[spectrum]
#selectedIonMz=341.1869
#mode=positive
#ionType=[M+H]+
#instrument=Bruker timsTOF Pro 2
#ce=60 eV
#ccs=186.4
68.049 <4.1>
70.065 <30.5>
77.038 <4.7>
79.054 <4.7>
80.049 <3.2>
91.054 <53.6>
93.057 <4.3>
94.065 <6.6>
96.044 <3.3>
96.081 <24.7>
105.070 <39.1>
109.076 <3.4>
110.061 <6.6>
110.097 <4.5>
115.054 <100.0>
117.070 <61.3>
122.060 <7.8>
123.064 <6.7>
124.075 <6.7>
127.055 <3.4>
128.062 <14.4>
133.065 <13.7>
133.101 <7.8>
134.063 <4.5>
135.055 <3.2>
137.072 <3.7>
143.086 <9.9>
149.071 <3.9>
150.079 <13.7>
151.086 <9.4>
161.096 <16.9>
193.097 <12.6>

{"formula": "C20H24N2O3", "smiles": "Cc1cc(C2CCCN2C(=O)C(C)Oc2ccc3c(c2)CCC3)no1"}
